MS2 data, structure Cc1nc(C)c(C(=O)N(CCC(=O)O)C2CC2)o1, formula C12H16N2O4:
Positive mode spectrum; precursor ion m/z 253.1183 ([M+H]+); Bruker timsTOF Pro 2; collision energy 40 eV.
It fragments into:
abundant, over 30%: 96.0449 [C5H6NO+] / 124.0399 [C6H6NO2+]. less abundant, 5 to 30%: 68.0498 [C4H6N+] / 70.0654 [C4H8N+] / 81.0578 [C5H7N+] / 82.0292 [C4H4NO+] / 82.0654 [C5H8N+] / 84.0447 [C4H6NO+] / 84.0814 [C5H10N+] / 94.0655 [C6H8N+] / 95.0610 [C5H7N2+] / 96.0810 [C6H10N+] / 97.0531 [C5H7NO+] / 98.0602 [C5H8NO+] / 110.0609 [C6H8NO+] / 110.0846 [C6H10N2+] / 114.0555 [C5H8NO2+] / 124.0764 [C7H10NO+] / 125.0711 [C6H9N2O+] / 134.0607.
